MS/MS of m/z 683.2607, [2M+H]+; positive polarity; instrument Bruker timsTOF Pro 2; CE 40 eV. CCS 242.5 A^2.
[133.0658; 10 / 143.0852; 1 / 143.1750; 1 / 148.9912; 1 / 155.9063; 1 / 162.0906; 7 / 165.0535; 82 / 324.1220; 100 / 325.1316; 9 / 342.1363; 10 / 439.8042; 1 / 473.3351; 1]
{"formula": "C19H19NO5", "smiles": "COc1ccc(CNC(=O)C2CCOc3ccccc32)cc1C(=O)O"}
